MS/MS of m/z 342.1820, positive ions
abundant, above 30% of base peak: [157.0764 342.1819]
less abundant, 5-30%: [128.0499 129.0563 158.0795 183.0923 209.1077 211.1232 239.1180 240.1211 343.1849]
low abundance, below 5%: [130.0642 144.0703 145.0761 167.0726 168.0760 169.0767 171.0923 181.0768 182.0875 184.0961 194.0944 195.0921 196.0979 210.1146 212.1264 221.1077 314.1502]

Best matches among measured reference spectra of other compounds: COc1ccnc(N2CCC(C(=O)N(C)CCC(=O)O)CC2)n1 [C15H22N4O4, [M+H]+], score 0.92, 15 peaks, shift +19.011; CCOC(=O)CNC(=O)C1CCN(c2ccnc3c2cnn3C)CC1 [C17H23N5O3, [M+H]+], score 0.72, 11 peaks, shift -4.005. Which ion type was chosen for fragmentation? [M+H]+. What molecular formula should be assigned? C19H23N3O3. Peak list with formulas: 239.1180 C15H15N2O+; 211.1232 C14H15N2+; 183.0923 C12H11N2+; 157.0764 C10H9N2+; 128.0499 C9H6N+. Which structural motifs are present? ester, amide, benzene ring, pyridine, piperidine. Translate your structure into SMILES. CCOC(=O)CNC(=O)C1CCN(c2ccc3ccccc3n2)CC1. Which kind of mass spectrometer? Bruker timsTOF Pro 2. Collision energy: stepped 20/40/60 eV.
